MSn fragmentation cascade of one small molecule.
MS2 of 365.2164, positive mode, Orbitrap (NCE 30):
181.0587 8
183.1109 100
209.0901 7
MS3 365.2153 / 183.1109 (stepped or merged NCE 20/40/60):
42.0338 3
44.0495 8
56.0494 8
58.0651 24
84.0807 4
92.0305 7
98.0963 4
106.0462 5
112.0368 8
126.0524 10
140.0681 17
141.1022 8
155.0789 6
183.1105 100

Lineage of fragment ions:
C16H28F3N4O2+, minus C9H14N2O2 gives C7H14F3N2+
1. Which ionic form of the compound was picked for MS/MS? [M+H]+
2. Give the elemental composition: C16H27F3N4O2
3. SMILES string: CC(=O)N1CCC(CNC(=O)N2CCCN(CC(F)(F)F)CC2)CC1
